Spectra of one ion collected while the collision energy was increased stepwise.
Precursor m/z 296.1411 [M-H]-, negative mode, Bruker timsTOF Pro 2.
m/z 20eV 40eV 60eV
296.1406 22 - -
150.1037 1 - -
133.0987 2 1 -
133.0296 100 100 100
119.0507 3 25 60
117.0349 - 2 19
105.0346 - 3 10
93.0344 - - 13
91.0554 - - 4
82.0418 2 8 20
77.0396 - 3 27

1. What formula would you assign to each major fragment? 133.0296 C8H5O2-; 119.0507 C8H7O-; 117.0349 C8H5O-; 105.0346 C7H5O-; 93.0344 C6H5O-; 82.0418 C3H4N3-; 77.0396 C6H5-
2. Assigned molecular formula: C17H19N3O2
3. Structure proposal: CC(C1CC1)n1nccc1NC(=O)C1COc2ccccc21
4. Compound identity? N-[1-(1-cyclopropylethyl)-1H-pyrazol-5-yl]-2,3-dihydro-1-benzofuran-3-carboxamide
